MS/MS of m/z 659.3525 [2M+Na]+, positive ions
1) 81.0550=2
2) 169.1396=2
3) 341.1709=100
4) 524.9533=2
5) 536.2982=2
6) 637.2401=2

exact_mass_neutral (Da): 318.1804. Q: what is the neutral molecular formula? C15H22N6O2. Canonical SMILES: Cc1cc(C)n(CC(=O)N(C)CC2OCCC2c2ncn[nH]2)n1. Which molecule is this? 2-(3,5-dimethyl-1H-pyrazol-1-yl)-N-methyl-N-{[(2S,3S)-3-(1H-1,2,4-triazol-5-yl)oxolan-2-yl]methyl}acetamide. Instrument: Bruker timsTOF Pro 2. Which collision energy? 60 eV. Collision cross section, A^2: 237.0.
